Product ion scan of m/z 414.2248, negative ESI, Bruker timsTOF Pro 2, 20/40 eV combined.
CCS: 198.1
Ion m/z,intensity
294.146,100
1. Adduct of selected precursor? [M+HCOO]-
2. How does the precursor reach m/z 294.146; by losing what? C5H12O3
3. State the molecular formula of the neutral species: C18H31N3O5
4. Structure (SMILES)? CC(C)(C)OC(=O)NC1CCCCCC1NC(=O)CCN1CCOC1=O
